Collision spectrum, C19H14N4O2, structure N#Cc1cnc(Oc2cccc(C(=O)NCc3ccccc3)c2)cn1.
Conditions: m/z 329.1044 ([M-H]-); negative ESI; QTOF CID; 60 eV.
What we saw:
[90.009,0.07] = C4N3-
[91.018,0.10] = C6H3O-
[92.025,0.12] = C4H2N3-
[116.026,0.17]
[117.021,0.22]
[118.029,0.21] = C7H4NO-
[120.021,1.00] = C5H2N3O-
[141.044,0.06]
[146.026,0.05] = C8H4NO2-
[159.032,0.17]
[165.033,0.14]
[166.041,0.37] = C10H4N3-
[168.056,0.05] = C10H6N3-
[169.042,0.06] = C10H5N2O-
[194.034,0.18]
[195.042,0.04]
[196.052,0.04] = C11H6N3O-
[222.029,0.04]
[235.064,0.10] = C13H7N4O-
[237.043,0.14] = C12H5N4O2-
CCS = 175.9
